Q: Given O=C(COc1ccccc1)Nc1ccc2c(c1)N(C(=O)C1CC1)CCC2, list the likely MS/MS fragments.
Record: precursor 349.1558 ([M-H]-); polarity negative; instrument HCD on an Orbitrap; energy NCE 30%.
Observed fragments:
|peak_mz|RA|ion|
|:-:|:-:|:-:|
|93.0339|41|C6H5O-|
|216.1021|28||
|291.1495|100|C19H19N2O-|
|349.1549|20|C21H21N2O3-|
